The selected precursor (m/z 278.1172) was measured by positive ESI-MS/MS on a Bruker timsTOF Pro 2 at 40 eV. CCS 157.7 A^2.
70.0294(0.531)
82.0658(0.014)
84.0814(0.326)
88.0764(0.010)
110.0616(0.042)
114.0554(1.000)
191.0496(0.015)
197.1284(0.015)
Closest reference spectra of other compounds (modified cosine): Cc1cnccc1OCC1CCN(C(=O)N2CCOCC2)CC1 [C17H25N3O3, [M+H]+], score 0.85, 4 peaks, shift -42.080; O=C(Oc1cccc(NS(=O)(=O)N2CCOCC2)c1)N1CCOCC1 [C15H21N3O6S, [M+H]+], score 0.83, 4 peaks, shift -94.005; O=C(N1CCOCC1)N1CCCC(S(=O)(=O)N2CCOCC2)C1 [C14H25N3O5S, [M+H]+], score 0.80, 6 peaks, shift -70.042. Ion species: [M+H]+. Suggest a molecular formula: C10H19N3O4S. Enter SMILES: NS(=O)(=O)C1CCCN(C(=O)N2CCOCC2)C1.
